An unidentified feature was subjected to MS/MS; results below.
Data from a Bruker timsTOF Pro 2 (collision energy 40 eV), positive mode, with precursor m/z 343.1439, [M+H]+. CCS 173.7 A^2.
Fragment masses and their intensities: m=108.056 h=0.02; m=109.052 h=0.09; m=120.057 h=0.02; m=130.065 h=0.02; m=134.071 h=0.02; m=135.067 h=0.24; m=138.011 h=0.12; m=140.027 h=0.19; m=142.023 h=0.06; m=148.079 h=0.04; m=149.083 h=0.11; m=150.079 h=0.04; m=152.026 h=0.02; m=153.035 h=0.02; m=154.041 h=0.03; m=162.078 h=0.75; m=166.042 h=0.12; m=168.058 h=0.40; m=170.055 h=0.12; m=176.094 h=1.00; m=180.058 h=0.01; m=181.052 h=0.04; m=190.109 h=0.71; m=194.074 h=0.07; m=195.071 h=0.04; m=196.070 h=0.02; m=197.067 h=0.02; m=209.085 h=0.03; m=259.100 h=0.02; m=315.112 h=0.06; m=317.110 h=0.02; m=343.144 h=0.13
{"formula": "C17H19ClN6", "smiles": "Cc1cc(N2CCCN(c3ccccc3Cl)CC2)n2ncnc2n1"}
